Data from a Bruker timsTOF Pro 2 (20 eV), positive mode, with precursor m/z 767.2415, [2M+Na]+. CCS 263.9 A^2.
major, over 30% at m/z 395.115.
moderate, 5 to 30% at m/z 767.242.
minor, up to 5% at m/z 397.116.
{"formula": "C18H20N4O3S"}
